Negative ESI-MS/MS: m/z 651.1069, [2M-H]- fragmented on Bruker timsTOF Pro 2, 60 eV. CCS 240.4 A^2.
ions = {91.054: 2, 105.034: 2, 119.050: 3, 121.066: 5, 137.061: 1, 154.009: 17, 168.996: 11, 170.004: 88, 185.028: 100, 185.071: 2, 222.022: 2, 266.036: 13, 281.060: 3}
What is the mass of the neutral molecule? 326.0573
Write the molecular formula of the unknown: C13H14N2O6S
Assigned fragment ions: 185.028 C8H9O3S-; 168.996 C7H5O3S-; 121.066 C8H9O-
Annotation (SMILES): COc1ccc(CC(=O)O)cc1S(=O)(=O)Nc1cnoc1C
